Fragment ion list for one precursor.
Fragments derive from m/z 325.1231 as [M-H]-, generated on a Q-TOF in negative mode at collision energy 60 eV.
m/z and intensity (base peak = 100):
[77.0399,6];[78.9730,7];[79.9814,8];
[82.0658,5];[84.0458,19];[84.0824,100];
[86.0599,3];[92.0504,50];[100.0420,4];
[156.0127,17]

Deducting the [M-H]- adduct from the precursor gives 325.1231 + 1.0073 = 326.1304 Da.
Neutral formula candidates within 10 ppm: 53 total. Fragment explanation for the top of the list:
C15H22N2O4S +1.1 ppm, 100%
C14H20FN4O2P -1.3 ppm, 100%
C12H23FN2O5S -2.4 ppm, 100%
C10H23ClN6O2S +3.7 ppm, 100%
C9H23N6O3PS +4.2 ppm, 100%
Candidate C15H22N2O4S preferred (+1.1 ppm, RDBE 6); candidates such as C14H20FN4O2P achieve the same coverage only with more heteroatom kinds.
Subformula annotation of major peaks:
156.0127 C6H6NO2S-, loss of C9H15NO2
92.0504 C6H6N-, loss of C9H15NO4S
84.0824 C5H10N-, loss of C10H11NO4S
84.0458 C4H6NO-, loss of C11H15NO3S
79.9814 H2NO2S-, loss of C15H19NO2
Final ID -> CC1CCOCCN1C(=O)CCNS(=O)(=O)c1ccccc1 | C15H22N2O4S
Any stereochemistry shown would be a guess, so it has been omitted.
